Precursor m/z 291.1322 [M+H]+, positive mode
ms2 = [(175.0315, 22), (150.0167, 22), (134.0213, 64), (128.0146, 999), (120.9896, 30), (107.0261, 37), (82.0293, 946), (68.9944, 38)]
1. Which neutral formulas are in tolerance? C13H17F3N2O2 (+2.5 ppm), C18H20ClF (+4.0 ppm), C13H20F2N2OS (-5.2 ppm); 26 CHNOPSFCl formulas within 10 ppm
2. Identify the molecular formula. C13H17F3N2O2
3. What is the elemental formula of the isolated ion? C13H18F3N2O2+
4. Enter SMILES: Cc1noc(C(F)(F)F)c1C(=O)NC1CCC(C)CC1
5. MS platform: Bruker timsTOF Pro 2
6. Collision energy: 60 eV
7. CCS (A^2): 160.9
